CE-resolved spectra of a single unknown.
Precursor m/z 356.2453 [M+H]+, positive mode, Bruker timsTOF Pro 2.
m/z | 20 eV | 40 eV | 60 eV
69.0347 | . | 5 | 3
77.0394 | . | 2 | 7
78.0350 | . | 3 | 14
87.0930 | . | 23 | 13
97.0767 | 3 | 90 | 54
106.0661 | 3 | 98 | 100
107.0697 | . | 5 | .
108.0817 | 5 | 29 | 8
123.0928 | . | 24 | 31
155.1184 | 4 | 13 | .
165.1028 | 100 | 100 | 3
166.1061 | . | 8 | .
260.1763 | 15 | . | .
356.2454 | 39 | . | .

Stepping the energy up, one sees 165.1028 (C9H13N2O+) lose its lead to 106.0661 (C7H8N+).
FRAGMENTS: 260.1763 C15H22N3O+; 165.1028 C9H13N2O+; 155.1184 C8H15N2O+; 123.0928 C7H11N2+; 108.0817 C7H10N+; 106.0661 C7H8N+; 97.0767 C5H9N2+; 87.0930 C4H11N2+
FORMULA: C20H29N5O
SMILES: Cc1cc(C)n(C(C)CC(=O)N2CCN(C(C)c3cccnc3)CC2)n1
